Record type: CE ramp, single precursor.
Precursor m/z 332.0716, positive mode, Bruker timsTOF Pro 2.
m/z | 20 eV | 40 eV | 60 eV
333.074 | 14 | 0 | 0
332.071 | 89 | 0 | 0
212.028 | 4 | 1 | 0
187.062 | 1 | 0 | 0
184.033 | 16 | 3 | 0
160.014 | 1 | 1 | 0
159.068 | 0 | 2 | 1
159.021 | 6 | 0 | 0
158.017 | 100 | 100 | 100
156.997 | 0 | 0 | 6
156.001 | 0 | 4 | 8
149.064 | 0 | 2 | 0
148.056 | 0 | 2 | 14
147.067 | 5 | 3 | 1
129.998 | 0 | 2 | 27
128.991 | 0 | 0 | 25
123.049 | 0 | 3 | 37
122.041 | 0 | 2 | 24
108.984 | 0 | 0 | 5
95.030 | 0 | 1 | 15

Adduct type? [M+H]+. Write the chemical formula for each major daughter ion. 184.033 C9H8ClFN+; 158.017 C7H6ClFN+; 148.056 C9H7FN+; 129.998 C6H4ClF+; 128.991 C6H3ClF+; 123.049 C7H6FN+; 122.041 C7H5FN+; 95.030 C6H4F+. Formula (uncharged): C15H11ClFN5O. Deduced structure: N#Cc1cnc(NC2CCN(c3ccc(Cl)c(F)c3)C2=O)cn1.
